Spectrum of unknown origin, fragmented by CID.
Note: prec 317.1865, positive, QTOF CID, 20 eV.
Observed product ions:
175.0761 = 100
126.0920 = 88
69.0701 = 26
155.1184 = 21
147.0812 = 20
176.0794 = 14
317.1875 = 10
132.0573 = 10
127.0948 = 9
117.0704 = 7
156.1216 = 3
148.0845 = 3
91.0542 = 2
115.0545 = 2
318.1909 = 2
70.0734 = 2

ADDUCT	[M+H]+
FORMULA	C18H24N2O3
SMILES	C(C1CCC1)N(C)C(=O)NCc1ccc(OC)c(OCC#C)c1
